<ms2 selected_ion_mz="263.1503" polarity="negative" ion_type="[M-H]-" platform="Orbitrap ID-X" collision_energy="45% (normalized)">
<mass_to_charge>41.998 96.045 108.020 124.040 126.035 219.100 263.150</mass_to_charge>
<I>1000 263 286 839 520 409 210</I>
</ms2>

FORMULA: C13H20N4O2
FRAGMENTS: 219.100 C11H13N3O2-; 124.040 C6H6NO2-; 108.020 C4H2N3O-; 96.045 C5H6NO-; 41.998 CNO-
SMILES: C1(C(=O)Nc2cnn(CC(C)C)c2)CCNC(=O)C1
